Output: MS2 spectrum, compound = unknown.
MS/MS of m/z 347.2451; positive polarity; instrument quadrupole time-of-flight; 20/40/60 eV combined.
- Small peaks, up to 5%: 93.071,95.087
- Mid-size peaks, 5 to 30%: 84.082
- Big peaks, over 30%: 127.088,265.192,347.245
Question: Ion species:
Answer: [M+H]+
Question: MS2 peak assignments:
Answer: 265.192 C15H25N2O2+; 127.088 C6H11N2O+; 84.082 C5H10N+
Question: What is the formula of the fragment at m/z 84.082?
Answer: C5H10N+
Question: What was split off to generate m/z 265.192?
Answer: C4H6N2
Question: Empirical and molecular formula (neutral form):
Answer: C19H30N4O2
Question: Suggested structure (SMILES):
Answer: O1CCC2(CCCC2NC(=O)N2CCCC2Cn2ccnc2C)CC1
Question: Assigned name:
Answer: 2-[(2-methyl-1H-imidazol-1-yl)methyl]-N-{8-oxaspiro[4.5]decan-1-yl}pyrrolidine-1-carboxamide
